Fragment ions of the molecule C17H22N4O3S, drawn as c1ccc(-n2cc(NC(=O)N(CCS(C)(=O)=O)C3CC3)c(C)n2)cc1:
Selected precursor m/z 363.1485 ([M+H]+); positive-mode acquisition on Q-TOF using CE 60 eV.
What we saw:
{"x": [77.0396,97.0402,104.0502,130.0659,131.0624,157.0765,158.0841,200.0827],
 "int": [478,379,426,999,622,941,563,535],
 "annotation": ["C6H5+","C4H5N2O+","","","","C10H9N2+","C10H10N2+","C11H10N3O+"]}
Collision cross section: 188.8
